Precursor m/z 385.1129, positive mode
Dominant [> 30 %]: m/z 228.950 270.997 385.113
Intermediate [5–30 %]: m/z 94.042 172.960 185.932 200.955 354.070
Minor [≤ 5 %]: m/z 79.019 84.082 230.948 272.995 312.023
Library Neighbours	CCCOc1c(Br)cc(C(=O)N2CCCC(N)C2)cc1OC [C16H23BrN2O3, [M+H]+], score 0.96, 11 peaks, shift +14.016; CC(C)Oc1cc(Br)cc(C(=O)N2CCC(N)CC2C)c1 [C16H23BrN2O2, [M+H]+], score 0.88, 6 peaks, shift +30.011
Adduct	[M+H]+
Neutral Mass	384.1049
Formula	C17H25BrN2O3
Fragments	354.070 C16H21BrNO3+; 270.997 C11H12BrO3+; 228.950 C8H6BrO3+; 200.955 C7H6BrO2+; 172.960 C6H6BrO+
Groups	amide, methoxy, secondary amine, benzene ring, piperidine, aryl bromide
Smiles	CCCOc1c(Br)cc(C(=O)N2CCCC(NC)C2)cc1OC
Instrument	Bruker timsTOF Pro 2
Collision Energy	20/40/60 eV combined
Ccs	191.2
